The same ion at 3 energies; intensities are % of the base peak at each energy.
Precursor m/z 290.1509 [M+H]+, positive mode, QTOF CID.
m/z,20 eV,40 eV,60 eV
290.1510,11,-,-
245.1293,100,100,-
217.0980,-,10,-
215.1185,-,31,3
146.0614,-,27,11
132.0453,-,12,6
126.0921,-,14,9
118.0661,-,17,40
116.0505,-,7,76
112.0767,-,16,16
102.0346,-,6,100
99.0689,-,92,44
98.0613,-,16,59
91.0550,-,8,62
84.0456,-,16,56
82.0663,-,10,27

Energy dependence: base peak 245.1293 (C14H17N2O2+) at low CE -> 102.0346 (C7H4N+) at high CE.
Q: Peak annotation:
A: 245.1293 C14H17N2O2+, 215.1185 C13H15N2O+, 146.0614 C9H8NO+, 132.0453 C8H6NO+, 126.0921 C7H12NO+, 118.0661 C8H8N+, 116.0505 C8H6N+, 112.0767 C6H10NO+
Q: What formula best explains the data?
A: C15H19N3O3
Q: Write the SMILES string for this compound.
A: O=C(N)C1C(C)OCCN1CCOc1cccc(C#N)c1
